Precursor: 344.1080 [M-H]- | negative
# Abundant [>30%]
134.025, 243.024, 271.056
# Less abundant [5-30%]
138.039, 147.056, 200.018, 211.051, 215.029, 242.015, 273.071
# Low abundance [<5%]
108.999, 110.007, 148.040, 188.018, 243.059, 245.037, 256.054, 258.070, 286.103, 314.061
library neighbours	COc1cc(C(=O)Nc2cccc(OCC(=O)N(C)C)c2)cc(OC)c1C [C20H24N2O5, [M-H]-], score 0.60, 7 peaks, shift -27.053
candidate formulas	C10H25ClN5O2PS (-0.7 ppm), C17H19N3O3S (+1.6 ppm), C16H21ClFNO4 (+2.8 ppm), C9H24ClN7OS2 (-5.7 ppm), C17H22ClF2NS (+6.7 ppm); 73 CHNOPSFCl formulas within 10 ppm
formula	C17H19N3O3S
precursor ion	C17H18N3O3S-
rdbe	10
groups	amide; thioether; benzene ring; pyridine
smiles	O=C(COc1cccc(NC(=O)c2ccc(SCC)nc2)c1)NC
instrument	Bruker timsTOF Pro 2
collision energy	40 eV
ccs	189.0
